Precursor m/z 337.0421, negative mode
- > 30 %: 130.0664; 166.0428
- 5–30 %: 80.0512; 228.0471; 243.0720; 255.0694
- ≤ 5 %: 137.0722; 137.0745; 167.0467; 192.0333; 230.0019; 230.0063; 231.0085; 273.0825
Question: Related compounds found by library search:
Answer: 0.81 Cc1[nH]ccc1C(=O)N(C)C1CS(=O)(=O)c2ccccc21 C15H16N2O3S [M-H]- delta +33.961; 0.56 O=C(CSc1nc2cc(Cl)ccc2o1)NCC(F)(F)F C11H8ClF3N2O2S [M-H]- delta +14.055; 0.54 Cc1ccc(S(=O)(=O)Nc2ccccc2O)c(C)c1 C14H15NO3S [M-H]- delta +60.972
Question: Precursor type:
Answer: [M-H]-
Question: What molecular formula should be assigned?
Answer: C15H15ClN2O3S
Question: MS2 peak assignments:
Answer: 255.0694 C15H12ClN2-; 166.0428 C9H9ClN-; 137.0722 C7H9N2O-; 130.0664 C9H8N-; 80.0512 C5H6N-
Question: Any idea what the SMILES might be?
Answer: c1c[nH]c(C)c1C(=O)N(C)C1CS(=O)(=O)c2ccc(Cl)cc21
Question: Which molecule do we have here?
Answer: N-(5-chloro-1,1-dioxo-2,3-dihydro-1lambda6-benzothiophen-3-yl)-N,2-dimethyl-1H-pyrrole-3-carboxamide
Question: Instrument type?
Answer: Bruker timsTOF Pro 2
Question: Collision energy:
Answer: 40 eV
Question: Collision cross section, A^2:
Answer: 176.8
